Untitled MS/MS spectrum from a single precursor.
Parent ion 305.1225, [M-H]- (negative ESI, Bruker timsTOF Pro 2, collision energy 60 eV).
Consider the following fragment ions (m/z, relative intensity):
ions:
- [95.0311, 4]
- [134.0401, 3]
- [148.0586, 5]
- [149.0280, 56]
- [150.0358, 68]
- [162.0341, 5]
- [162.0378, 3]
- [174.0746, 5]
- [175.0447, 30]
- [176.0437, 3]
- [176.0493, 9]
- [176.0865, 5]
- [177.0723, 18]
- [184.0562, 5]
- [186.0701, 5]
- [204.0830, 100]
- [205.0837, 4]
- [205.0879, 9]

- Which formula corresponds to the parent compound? C15H16F2N4O
- Key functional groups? amide; benzene ring; aryl fluoride
- SMILES: O=C(NCc1nnc[nH]1)C1(c2ccc(F)cc2F)CCCC1
